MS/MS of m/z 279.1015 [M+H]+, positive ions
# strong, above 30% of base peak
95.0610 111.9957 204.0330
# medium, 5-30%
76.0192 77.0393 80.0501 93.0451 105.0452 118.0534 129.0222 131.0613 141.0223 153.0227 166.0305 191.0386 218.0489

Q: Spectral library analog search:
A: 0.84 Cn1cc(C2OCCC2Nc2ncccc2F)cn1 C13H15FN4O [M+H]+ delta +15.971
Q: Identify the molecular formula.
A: C13H15ClN4O
Q: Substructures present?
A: pyridine; pyrazole; aryl chloride
Q: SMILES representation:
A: Cn1cc(C2OCCC2Nc2ncccc2Cl)cn1
Q: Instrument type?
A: Bruker timsTOF Pro 2
Q: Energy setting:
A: 60 eV
Q: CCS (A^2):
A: 161.3
